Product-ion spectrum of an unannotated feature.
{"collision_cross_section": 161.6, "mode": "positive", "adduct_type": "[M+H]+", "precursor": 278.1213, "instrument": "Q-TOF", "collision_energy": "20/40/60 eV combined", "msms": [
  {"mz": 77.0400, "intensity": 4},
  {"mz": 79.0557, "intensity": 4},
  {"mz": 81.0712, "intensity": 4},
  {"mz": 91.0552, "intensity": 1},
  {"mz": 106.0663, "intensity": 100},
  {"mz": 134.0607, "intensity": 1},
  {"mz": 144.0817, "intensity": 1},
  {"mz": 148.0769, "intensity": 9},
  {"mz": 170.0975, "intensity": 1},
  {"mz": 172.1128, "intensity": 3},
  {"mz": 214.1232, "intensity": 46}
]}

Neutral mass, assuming [M+H]+: 278.1213 - 1.0073 = 277.1140 Da.
formula_candidates=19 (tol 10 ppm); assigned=C15H19NO2S; error=+1.3 ppm; rdbe=7
Consistent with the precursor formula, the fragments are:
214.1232 C14H16NO+, loss of CH4OS
148.0769 C9H10NO+, loss of C6H10OS
106.0663 C7H8N+, loss of C8H12O2S
79.0557 C6H7+, loss of C9H13NO2S
77.0400 C6H5+, loss of C9H15NO2S; phenyl
Assign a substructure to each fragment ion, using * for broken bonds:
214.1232 *Cc1ccccc1NC(=O)CC1C=CCC1
148.0769 *CC(=O)Nc1ccccc1C*
106.0663 *Cc1ccccc1N*
79.0557 *CC1C=CCC1
The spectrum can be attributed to 2-(cyclopent-2-en-1-yl)-N-[2-(methanesulfinylmethyl)phenyl]acetamide, C15H19NO2S, CS(=O)Cc1ccccc1NC(=O)CC1C=CCC1.
